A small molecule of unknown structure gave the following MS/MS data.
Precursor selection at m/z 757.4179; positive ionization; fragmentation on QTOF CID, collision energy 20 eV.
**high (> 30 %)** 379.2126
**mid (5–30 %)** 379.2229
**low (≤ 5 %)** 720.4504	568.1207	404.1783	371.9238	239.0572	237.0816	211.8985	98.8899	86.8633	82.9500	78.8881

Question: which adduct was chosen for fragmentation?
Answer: [2M+H]+
Question: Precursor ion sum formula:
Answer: C44H53N8O4+
Question: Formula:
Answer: C22H26N4O2
Question: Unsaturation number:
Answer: 12
Question: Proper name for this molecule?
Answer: 1-(2-ethylphenyl)-4-[4-(pyridin-2-yl)piperazine-1-carbonyl]pyrrolidin-2-one
Question: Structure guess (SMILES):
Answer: CCc1ccccc1N1CC(C(=O)N2CCN(c3ccccn3)CC2)CC1=O
